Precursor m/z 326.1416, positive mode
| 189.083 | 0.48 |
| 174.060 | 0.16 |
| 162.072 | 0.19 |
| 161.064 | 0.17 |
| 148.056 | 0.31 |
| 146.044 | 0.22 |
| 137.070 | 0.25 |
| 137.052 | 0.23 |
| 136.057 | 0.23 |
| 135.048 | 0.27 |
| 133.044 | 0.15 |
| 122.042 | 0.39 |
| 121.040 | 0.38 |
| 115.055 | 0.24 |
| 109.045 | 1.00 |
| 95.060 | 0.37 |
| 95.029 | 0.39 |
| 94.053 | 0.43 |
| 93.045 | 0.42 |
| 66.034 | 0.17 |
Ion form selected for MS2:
[M+H]+
Formula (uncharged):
C17H16FN5O
In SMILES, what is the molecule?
Cc1nnccc1C(=O)NCCc1ccn(-c2ccc(F)cc2)n1
Instrument:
Bruker timsTOF Pro 2
CE:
60 eV
Collision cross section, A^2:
175.9
